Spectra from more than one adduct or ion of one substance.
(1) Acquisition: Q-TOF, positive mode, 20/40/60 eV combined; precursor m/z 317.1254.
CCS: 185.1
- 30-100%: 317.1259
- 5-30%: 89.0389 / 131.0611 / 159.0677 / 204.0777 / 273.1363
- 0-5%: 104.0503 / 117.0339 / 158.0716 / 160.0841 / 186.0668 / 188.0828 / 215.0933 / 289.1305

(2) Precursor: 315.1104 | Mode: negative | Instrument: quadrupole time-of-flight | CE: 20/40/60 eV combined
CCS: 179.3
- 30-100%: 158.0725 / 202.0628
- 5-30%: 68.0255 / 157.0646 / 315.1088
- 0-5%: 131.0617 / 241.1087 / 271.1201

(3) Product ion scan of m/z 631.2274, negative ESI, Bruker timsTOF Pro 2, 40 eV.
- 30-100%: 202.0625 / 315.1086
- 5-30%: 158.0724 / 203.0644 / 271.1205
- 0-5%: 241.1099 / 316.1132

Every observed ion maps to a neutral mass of 316.1181 from 317.1254 as [M+H]+; 316.1177 from 315.1104 as [M-H]-; 316.1173 from 631.2274 as [2M-H]-.
Molecular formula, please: C15H16N4O4. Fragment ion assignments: from the [M+H]+ precursor, 289.1305 C14H17N4O3+; 273.1363 C14H17N4O2+; 186.0668 C10H8N3O+; 159.0677 C8H7N4+; 89.0389 C7H5+. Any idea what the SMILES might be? Cc1cc(C(=O)N2CCOCC2C(=O)O)ccc1-n1cncn1. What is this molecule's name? 4-[3-methyl-4-(1H-1,2,4-triazol-1-yl)benzoyl]morpholine-3-carboxylic acid.
